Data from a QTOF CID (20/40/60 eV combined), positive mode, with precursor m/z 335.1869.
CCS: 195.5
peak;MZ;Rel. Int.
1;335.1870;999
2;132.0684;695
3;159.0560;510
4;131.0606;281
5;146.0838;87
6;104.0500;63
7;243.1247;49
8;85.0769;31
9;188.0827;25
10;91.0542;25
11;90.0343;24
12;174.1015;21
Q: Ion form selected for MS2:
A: [M+H]+
Q: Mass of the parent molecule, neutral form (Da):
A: 334.1794
Q: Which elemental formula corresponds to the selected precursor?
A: C20H23N4O+
Q: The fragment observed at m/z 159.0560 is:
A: C9H7N2O+
Q: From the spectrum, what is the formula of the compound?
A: C20H22N4O
Q: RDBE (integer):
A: 12
Q: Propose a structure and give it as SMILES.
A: Cc1nc2cc(C(=O)N3CCN(Cc4ccccc4)CC3)ccc2[nH]1
